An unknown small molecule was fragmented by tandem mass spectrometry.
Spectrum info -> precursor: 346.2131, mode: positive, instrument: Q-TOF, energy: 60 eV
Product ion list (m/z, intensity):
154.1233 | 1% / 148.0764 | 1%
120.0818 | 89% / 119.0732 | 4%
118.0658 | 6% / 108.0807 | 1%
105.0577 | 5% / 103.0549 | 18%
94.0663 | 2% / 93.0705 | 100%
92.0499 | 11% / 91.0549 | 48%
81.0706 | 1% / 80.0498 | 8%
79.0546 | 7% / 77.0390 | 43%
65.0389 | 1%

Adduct [M+H]+ -> M = 346.2131 - 1.0073 = 345.2058 Da
formula_candidates=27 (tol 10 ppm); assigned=C19H27N3O3; error=+1.7 ppm; rdbe=8
Formulas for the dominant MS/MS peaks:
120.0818 C8H10N+, loss of C11H18N2O3
118.0658 C8H8N+, loss of C11H20N2O3
103.0549 C8H7+, loss of C11H21N3O3
93.0705 C7H9+, loss of C12H19N3O3
92.0499 C6H6N+, loss of C13H22N2O3
91.0549 C7H7+, loss of C12H21N3O3
80.0498 C5H6N+, loss of C14H22N2O3
79.0546 C6H7+, loss of C13H21N3O3
77.0390 C6H5+, loss of C13H23N3O3
Fragment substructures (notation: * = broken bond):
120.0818 *c1cccc(C(C)C)n1
118.0658 *c1cccc(C(C)C)n1
Note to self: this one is CC(C)c1cccc(C(=O)N2CCC(C3CCC(C(N)=O)O3)CC2)n1, C19H27N3O3.
